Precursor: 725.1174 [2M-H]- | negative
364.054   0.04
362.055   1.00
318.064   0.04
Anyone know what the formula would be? C16H14ClN3O5. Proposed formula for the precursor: C32H27Cl2N6O10-. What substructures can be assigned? carboxylic acid; amide; urea; benzene ring; furan; aryl chloride. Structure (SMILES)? O=C(O)c1ccc(CNC(=O)c2cc(N3CCNC3=O)ccc2Cl)o1. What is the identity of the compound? 5-({[2-chloro-5-(2-oxoimidazolidin-1-yl)phenyl]formamido}methyl)furan-2-carboxylic acid. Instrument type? Bruker timsTOF Pro 2. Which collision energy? 20 eV. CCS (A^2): 253.4.
